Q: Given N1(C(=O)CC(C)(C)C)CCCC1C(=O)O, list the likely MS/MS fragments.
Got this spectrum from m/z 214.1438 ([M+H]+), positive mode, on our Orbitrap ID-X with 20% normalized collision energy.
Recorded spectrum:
big peaks: m/z 116.070 [C5H10NO2+]
mid-size peaks: m/z 57.070 [C4H9+], 70.065 [C4H8N+], 71.085 [C5H11+], 99.080 [C6H11O+], 214.144 [C11H20NO3+]
